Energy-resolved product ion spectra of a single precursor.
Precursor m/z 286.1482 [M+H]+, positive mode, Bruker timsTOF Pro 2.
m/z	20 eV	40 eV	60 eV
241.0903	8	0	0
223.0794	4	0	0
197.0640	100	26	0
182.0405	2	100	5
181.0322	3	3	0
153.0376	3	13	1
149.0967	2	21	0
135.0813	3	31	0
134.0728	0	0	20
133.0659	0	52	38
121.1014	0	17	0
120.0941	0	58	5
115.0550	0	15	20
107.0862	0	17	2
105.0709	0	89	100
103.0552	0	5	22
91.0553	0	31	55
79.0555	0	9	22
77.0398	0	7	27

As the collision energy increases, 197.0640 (C10H13O2S+) gives way to 105.0709 (C8H9+) as the dominant ion.
Top-ranked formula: C14H23NO3S
Write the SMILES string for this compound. c1c(C)c(C(C)C)cc(S(=O)(=O)NCC)c1OCC
